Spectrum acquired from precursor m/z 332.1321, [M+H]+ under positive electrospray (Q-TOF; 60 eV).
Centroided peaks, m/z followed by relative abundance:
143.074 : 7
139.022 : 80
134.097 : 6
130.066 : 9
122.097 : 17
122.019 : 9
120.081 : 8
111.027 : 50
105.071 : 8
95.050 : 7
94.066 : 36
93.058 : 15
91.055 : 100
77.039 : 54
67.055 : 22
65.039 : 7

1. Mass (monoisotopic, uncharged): 331.1242
2. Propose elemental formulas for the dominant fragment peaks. 139.022 C7H7OS+, 130.066 C9H8N+, 122.097 C8H12N+, 111.027 C6H7S+, 94.066 C6H8N+, 93.058 C6H7N+, 91.055 C7H7+, 77.039 C6H5+
3. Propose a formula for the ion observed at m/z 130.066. C9H8N+
4. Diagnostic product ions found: 91.055 = benzyl/tropylium; 77.039 = phenyl
5. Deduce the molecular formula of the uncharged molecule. C18H21NO3S
6. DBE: 9
7. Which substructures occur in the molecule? amide, benzene ring
8. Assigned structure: C(C)c1ccccc1NC(=O)CCS(=O)(=O)c1ccc(C)cc1
